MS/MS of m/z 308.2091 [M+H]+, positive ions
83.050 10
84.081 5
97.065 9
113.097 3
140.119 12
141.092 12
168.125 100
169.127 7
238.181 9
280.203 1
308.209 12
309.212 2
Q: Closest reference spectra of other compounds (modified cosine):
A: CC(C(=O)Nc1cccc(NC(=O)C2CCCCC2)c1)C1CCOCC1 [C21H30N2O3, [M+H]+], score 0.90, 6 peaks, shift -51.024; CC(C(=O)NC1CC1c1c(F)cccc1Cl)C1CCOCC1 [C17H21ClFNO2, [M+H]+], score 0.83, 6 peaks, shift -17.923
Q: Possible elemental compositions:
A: C12H26FN5O3 (-0.5 ppm), C13H30N3O3P (-2.1 ppm), C15H25N5O2 (+3.3 ppm), C10H26ClN9 (+6.0 ppm), C14H29NO6 (+7.6 ppm); 10 CHNOPSFCl formulas within 10 ppm
Q: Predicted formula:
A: C15H25N5O2
Q: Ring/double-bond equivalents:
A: 6
Q: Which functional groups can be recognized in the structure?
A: amide, piperidine
Q: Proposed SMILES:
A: CC(C(=O)N1CCCCC1Cc1nn[nH]n1)C1CCOCC1
Q: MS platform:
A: Bruker timsTOF Pro 2
Q: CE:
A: 20 eV
Q: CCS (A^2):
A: 172.2
